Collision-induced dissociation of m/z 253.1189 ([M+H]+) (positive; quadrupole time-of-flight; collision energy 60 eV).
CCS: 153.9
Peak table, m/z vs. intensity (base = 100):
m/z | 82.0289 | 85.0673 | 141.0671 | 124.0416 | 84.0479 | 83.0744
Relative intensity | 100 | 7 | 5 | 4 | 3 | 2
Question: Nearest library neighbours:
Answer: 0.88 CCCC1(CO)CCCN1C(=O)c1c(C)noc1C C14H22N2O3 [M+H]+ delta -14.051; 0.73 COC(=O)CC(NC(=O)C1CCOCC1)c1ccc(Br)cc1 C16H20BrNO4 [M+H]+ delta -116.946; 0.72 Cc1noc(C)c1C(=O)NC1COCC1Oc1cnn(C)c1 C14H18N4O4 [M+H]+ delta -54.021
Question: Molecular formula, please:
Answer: C12H16N2O4
Question: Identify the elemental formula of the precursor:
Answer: C12H17N2O4+
Question: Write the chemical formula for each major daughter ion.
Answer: 141.0671 C6H9N2O2+, 82.0289 C4H4NO+
Question: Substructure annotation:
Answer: carboxylic acid; amide
Question: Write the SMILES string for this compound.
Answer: C=C(C)CC(NC(=O)c1c(C)noc1C)C(=O)O
Question: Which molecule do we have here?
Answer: 2-[(3,5-dimethyl-1,2-oxazol-4-yl)formamido]-4-methylpent-4-enoic acid
